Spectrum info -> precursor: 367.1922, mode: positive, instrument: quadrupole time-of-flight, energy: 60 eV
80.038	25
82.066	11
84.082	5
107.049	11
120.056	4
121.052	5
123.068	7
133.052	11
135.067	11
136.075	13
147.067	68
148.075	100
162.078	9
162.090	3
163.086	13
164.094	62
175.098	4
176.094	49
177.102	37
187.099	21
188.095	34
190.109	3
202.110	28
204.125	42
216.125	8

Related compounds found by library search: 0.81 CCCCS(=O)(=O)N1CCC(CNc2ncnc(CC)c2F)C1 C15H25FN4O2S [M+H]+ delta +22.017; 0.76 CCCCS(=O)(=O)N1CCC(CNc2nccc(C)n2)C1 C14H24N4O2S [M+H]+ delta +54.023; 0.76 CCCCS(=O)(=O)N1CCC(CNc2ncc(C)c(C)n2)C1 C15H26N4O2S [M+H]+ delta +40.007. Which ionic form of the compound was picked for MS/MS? [M+H]+. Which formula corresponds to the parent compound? C16H26N6O2S. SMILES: CCCCS(=O)(=O)N1CCC(CNc2nc(C)nc3c2cnn3C)C1. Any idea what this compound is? N-{[1-(butane-1-sulfonyl)pyrrolidin-3-yl]methyl}-1,6-dimethyl-1H-pyrazolo[3,4-d]pyrimidin-4-amine.
